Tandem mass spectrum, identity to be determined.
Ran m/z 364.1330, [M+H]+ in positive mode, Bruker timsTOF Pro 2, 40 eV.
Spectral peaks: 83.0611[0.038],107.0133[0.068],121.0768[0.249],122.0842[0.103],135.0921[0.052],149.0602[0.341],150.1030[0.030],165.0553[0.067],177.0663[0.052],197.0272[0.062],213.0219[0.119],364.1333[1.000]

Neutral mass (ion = [M+H]+): 364.1330 - 1.0073 = 363.1257 Da.
Accurate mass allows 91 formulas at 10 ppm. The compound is C17H21N3O4S (+1.2 ppm, 9 rings plus double bonds).
Fragments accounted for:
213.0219 C9H9O4S+, loss of C8H13N3
149.0602 C9H9O2+, loss of C8H13N3O2S
122.0842 C7H10N2+, loss of C10H12NO4S
121.0768 C7H9N2+, loss of C10H13NO4S
107.0133 C6H3O2+, loss of C11H19N3O2S
Fragment-to-structure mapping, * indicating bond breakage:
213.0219 *S(=O)(=O)c1ccc2c(c1)OCCCO2
149.0602 *c1ccc2c(c1)OCCCO2
122.0842 *C1CCn2ccnc2C1
121.0768 *C1CCn2ccnc2C1
Our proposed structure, O=S(=O)(NCC1CCn2ccnc2C1)c1ccc2c(c1)OCCCO2, matches the formula C17H21N3O4S.
